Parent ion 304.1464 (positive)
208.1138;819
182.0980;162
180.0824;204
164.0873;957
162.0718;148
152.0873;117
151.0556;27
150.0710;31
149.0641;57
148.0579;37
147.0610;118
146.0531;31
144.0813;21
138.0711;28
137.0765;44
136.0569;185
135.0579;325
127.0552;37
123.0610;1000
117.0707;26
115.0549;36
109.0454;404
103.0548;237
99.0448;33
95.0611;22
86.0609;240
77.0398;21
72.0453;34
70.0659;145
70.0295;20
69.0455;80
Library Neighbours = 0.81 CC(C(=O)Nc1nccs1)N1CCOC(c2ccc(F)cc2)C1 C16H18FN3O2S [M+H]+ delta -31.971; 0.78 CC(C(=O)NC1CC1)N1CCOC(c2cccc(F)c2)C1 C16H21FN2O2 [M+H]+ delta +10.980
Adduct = [M+H]+
Formula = C16H18FN3O2
Fragments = 208.1138 C12H15FNO+; 164.0873 C10H11FN+; 123.0610 C8H8F+
Smiles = CC(C(=O)N1CCOC(c2ccc(F)cc2)C1)n1ccnc1
Instrument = Bruker timsTOF Pro 2
Collision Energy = 40 eV
Ccs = 175.5
